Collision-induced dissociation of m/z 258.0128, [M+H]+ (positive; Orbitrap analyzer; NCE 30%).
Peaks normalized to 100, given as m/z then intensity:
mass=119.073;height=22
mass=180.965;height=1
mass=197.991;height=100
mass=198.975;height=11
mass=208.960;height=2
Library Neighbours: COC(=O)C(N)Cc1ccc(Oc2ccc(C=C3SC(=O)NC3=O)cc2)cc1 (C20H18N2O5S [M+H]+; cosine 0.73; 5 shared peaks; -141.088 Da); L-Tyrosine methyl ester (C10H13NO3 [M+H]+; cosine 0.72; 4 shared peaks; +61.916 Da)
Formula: C10H12BrNO2
Fragments: 198.975 C8H8BrO+, 197.991 C8H9BrN+, 119.073 C8H9N+
Smiles: c1(CC(N)C(=O)OC)ccc(Br)cc1
